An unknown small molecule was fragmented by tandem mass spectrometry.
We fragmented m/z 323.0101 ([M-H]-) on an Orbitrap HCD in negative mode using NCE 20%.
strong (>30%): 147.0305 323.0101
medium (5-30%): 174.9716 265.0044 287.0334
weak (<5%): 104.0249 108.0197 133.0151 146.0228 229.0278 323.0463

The [M-H]- assignment implies a neutral mass of 323.0101 + 1.0073 = 324.0174 Da.
Of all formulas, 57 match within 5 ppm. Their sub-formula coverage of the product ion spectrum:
C11H6ClFN6O3 -0.1 ppm, 100%
C12H10ClN4O3P -1.6 ppm, 100%
C13H10Cl2N4O2 -2.2 ppm, 100%
C8H7ClF2N6O4 -3.6 ppm, 100%
Tied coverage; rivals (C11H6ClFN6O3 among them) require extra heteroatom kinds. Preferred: C13H10Cl2N4O2, -2.2 ppm, RDBE 10.
Peak-by-peak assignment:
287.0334 C13H8ClN4O2-, loss of hydrogen chloride (ClH)
265.0044 C11H7Cl2N4-, loss of C2H2O2
174.9716 C7H5Cl2O-, loss of C6H4N4O
147.0305 C6H3N4O-, loss of C7H6Cl2O
The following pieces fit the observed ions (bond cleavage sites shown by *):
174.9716 *Oc1c(C)cc(Cl)cc1Cl
147.0305 *CC(=O)Nc1[nH]ncc1C#N
The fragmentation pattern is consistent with c1(C#N)cn[nH]c1NC(=O)COc1c(C)cc(Cl)cc1Cl, formula C13H10Cl2N4O2.
